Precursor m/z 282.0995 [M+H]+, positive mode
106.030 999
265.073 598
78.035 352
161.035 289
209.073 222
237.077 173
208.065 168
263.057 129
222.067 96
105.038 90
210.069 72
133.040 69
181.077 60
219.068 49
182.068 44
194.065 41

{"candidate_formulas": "C7H16F4N3O2P (+2.1 ppm), C14H11N5O2 (+3.4 ppm), C10H16FNO7 (+4.1 ppm), C8H13F2N5O4 (-4.8 ppm), C11H21ClNO3P (-9.0 ppm); 25 CHNOPSFCl formulas within 10 ppm", "formula": "C14H11N5O2", "fragments": "265.073 C14H9N4O2+, 237.077 C13H9N4O+, 222.067 C13H8N3O+, 106.030 C6H4NO+, 78.035 C5H4N+", "neutral_losses": "H3N (ammonia) to 265.073; CH3NO (formamide (or NH3 + CO)) to 237.077", "smiles": "NC(=O)c1n[nH]c2ccc(NC(=O)c3cccnc3)cc12", "instrument": "Bruker timsTOF Pro 2", "collision_energy": "40 eV", "ccs": "162.4"}
